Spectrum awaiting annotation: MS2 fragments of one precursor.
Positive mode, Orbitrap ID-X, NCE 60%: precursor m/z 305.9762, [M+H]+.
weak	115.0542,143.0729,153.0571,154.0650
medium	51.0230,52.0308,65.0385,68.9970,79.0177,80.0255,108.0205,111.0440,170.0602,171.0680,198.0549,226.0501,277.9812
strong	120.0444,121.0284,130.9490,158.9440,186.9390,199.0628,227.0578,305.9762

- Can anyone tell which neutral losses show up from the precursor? Br (a bromine radical) to 227.0578
- What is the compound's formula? C13H8BrNO3
- RDB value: 10
- Can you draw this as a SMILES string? Oc1ccc(-c2nc3cc(O)cc(Br)c3o2)cc1
